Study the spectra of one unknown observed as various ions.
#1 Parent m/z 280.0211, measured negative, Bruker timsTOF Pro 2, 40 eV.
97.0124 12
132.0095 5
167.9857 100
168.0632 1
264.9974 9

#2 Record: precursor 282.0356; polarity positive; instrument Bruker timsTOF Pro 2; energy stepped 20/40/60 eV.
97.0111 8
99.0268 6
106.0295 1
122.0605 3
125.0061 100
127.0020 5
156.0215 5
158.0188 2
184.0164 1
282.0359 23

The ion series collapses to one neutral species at 281.0284 from 280.0211 as [M-H]-; 281.0283 from 282.0356 as [M+H]+.
What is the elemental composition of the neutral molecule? C13H12ClNO2S. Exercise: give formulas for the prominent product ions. from the [M+H]+ precursor, 156.0215 C7H7ClNO+; 125.0061 C6H5OS+; 99.0268 C5H7S+; 97.0111 C5H5S+. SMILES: COc1ccc(NC(=O)c2ccc(C)s2)cc1Cl.
